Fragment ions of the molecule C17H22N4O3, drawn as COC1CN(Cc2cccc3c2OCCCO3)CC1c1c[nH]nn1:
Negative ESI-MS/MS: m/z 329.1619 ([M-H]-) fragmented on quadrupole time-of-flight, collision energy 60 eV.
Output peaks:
mz: [80.050,91.018,94.039,107.047,107.049,108.057,109.030,121.030,135.067,165.081,167.092,183.062]
i: [7,15,18,26,66,100,70,3,64,7,9,7]
ann: ["C5H6N-","C6H3O-",null,null,"C7H7O-","C5H6N3-","C6H5O2-","C7H5O2-","C6H7N4-",null,"C7H11N4O-",null]
CCS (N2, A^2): 174.8
